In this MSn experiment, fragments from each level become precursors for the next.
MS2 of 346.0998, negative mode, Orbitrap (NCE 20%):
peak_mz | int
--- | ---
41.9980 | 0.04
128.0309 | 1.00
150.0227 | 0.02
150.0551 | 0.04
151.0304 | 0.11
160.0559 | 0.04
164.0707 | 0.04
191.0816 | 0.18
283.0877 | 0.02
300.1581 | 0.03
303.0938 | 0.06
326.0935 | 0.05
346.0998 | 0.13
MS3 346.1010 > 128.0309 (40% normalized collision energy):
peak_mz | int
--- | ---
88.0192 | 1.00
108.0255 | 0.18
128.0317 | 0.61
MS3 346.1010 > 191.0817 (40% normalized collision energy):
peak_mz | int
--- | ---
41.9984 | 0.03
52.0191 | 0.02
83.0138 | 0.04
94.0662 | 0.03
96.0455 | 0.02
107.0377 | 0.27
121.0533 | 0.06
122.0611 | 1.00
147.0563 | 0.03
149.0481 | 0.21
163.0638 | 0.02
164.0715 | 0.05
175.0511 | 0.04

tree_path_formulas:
C17H14F2N3O3- -(C11H10N2O3)-> C6H4F2N-
C17H14F2N3O3- -(C7H3F2NO)-> C10H11N2O2-
{"adduct": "[M-H]-", "formula": "C17H15F2N3O3", "smiles": "Fc1cccc(F)c1NC(=O)NCc1ccc(-c2c(C)noc2C)o1"}
